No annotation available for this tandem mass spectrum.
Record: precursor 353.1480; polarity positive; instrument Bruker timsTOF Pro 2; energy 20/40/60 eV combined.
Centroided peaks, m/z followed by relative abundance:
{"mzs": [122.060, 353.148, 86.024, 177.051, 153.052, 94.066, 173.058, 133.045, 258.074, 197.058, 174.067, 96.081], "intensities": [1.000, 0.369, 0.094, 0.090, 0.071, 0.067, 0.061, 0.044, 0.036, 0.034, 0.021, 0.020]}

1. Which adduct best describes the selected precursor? [M+H]+
2. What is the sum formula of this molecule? C18H19F3N2O2
3. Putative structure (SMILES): c1ccc(C2CC(O)CN2C(=O)c2ccc(C)n2C)cc1C(F)(F)F
